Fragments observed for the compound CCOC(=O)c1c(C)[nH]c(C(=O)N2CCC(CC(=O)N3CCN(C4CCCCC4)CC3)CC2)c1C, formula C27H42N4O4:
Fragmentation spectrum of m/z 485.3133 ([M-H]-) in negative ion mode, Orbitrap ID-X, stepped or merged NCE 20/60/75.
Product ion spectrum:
{94.0662   23% C6H8N-, 137.0719   57% C7H9N2O-, 163.0877   67% C9H11N2O-, 166.0879   20% C9H12NO2-, 209.0919   27%, 235.1086   90% C12H15N2O3-, 245.1294   35% C14H17N2O2-, 317.1500   85% C17H21N2O4-, 413.2917   31% C24H37N4O2-, 485.3133   100% C27H41N4O4-}
